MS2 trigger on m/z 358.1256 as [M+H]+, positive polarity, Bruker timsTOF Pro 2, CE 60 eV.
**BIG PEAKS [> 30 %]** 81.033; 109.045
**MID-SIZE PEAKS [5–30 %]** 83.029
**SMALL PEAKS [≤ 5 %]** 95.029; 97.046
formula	C20H17F2NO3
smiles	O=C(COc1ccc(F)cc1)N(Cc1ccc(F)cc1)Cc1ccco1
name	2-(4-fluorophenoxy)-N-[(4-fluorophenyl)methyl]-N-[(furan-2-yl)methyl]acetamide
